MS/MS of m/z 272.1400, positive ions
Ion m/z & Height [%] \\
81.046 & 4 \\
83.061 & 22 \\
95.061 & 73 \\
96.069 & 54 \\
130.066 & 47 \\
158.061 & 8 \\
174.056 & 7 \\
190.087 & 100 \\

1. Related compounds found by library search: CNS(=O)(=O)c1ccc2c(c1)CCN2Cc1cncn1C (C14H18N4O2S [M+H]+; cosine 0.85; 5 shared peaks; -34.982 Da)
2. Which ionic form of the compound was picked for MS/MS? [M+H]+
3. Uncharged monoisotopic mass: 271.1321
4. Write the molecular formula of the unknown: C15H17N3O2
5. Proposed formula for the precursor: C15H18N3O2+
6. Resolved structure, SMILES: COC(=O)c1ccc2c(c1)CCN2Cc1cncn1C
7. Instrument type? Bruker timsTOF Pro 2
8. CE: 40 eV
9. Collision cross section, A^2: 171.7
